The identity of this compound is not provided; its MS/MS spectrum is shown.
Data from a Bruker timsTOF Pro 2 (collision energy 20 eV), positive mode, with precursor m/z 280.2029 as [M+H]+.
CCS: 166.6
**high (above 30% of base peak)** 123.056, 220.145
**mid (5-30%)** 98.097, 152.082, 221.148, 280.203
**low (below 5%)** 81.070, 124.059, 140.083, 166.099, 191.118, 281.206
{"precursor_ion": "C15H26N3O2+", "fragments": "220.145 C12H18N3O+, 123.056 C6H7N2O+, 98.097 C6H12N+", "formula": "C15H25N3O2", "smiles": "C(CC)OC1CCCN(C(=O)c2n[nH]c(C)c2C)CC1"}
